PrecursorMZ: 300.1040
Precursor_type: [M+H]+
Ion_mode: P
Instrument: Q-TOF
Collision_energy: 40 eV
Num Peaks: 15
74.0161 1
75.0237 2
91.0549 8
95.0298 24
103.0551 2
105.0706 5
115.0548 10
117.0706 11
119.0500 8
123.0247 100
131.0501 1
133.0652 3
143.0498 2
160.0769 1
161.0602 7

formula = C17H14FNO3
fragments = 161.0602 C10H9O2+, 123.0247 C7H4FO+, 115.0548 C9H7+, 95.0298 C6H4F+
rdbe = 11
smiles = O=C(O)c1cccc2c1CCN(C(=O)c1ccc(F)cc1)C2
